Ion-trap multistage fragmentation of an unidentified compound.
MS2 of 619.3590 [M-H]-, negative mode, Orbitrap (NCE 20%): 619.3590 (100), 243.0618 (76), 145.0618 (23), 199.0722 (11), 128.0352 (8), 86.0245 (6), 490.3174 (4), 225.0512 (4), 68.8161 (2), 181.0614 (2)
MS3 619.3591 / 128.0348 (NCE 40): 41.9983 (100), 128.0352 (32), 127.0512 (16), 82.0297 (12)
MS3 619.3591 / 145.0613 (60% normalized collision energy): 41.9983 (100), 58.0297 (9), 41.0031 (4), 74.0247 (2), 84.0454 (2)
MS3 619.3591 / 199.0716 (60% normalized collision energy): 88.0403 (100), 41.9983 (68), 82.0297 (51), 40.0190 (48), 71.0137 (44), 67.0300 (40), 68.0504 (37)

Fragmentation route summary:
C33H51N2O9-, minus C28H45NO6 gives C5H6NO3-
C33H51N2O9-, minus C28H42O6 gives C5H9N2O3-
C33H51N2O9-, minus C25H40O5 gives C8H11N2O4-
{"formula": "C33H52N2O9", "smiles": "CC(CCC(=O)O)C1CCC2C3CCC4CC(OC(=O)C(CC(=O)O)NC(=O)CCC(N)C(=O)O)CCC4(C)C3CCC12C", "name": "GSTO-IN-2"}
